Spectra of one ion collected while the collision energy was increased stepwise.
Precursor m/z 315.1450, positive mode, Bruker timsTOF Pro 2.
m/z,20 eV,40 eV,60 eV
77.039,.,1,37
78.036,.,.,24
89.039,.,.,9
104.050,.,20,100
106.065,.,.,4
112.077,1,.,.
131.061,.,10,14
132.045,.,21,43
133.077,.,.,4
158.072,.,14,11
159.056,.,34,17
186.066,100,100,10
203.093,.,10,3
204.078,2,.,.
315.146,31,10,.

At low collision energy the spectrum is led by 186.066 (C10H8N3O+); at high energy, 104.050 (C7H6N+) takes over.
Question: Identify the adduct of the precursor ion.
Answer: [M+H]+
Question: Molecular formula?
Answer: C16H18N4O3
Question: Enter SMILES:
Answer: Cc1cc(-n2cncn2)ccc1C(=O)NC1CCC(C(=O)O)C1
